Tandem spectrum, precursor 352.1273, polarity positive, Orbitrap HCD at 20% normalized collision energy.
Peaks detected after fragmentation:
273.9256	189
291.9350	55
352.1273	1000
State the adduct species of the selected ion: [M+Na]+. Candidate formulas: C10H16F5N7 (-2.0 ppm), C18H15N7 (-2.5 ppm), C11H20N7O3P (+4.7 ppm); 22 CHNOPSFCl formulas within 5 ppm. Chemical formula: C18H15N7. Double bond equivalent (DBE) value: 15.
